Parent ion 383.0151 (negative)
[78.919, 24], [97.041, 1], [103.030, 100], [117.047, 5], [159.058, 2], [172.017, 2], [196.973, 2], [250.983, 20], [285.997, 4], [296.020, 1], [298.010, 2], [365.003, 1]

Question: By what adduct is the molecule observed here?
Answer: [M-H]-
Question: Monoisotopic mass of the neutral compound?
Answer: 384.0222
Question: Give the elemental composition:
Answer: C17H13BrN4O2
Question: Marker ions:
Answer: 78.919 = bromide
Question: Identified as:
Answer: 6-[2-(4-bromophenyl)-3-oxopiperazine-1-carbonyl]pyridine-3-carbonitrile
Question: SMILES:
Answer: C1(c2ccc(Br)cc2)C(=O)NCCN1C(=O)c1ccc(C#N)cn1
Question: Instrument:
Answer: Bruker timsTOF Pro 2
Question: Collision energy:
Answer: 40 eV
Question: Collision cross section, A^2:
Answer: 175.8
